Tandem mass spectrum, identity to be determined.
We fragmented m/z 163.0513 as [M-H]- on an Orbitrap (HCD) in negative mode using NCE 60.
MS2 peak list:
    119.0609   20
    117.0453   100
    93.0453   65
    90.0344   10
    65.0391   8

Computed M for [M-H]-: 163.0513 + 1.0073 = 164.0586
Only C8H8N2O2 satisfies the 5 ppm criterion, deviating by 0.0 ppm (RDBE 6).
Can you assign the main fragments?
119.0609 C7H7N2-, loss of carbon dioxide (CO2)
117.0453 C7H5N2-, loss of formic acid (or H2O + CO) (CH2O2)
93.0453 C5H5N2-, loss of C3H2O2
90.0344 C6H4N-, loss of C2H3NO2
Structural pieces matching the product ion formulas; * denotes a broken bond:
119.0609 *c1cncnc1C1CC1
117.0453 *c1cncnc1C1CC1
Formula C8H8N2O2 - structure O=C(O)c1cncnc1C1CC1.
